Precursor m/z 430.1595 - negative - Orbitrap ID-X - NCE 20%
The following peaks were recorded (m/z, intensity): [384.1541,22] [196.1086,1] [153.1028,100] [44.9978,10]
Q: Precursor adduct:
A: [M+HCOO]-
Q: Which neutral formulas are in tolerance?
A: C18H22F3N3O3 (-0.1 ppm), C9H24F4N7O3P (-0.4 ppm), C15H29ClFN3O3S (+2.8 ppm); 46 CHNOPSFCl formulas within 5 ppm
Q: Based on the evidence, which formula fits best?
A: C18H22F3N3O3
Q: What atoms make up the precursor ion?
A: C19H23F3N3O5-
Q: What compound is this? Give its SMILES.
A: O=C(NC1CC1)C1CCCN1C(=O)NCCc1ccc(OC(F)(F)F)cc1
